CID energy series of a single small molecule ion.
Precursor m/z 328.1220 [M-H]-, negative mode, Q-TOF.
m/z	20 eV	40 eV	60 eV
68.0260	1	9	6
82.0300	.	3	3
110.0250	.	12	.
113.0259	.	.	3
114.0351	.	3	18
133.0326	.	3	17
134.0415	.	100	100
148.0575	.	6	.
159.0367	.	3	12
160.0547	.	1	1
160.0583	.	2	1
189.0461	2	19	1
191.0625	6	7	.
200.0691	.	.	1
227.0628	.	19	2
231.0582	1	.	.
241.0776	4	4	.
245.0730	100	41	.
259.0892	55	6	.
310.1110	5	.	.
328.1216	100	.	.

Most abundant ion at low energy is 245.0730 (C13H10FN2O2-); at high energy it is 134.0415 (C8H5FN-).
- Proposed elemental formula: C16H16FN5O2
- Identify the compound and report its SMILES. O=C(c1cc2c(F)cccc2[nH]1)N1CCC(O)(Cn2ccnn2)C1
- What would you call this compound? 1-(4-fluoro-1H-indole-2-carbonyl)-3-[(1H-1,2,3-triazol-1-yl)methyl]pyrrolidin-3-ol
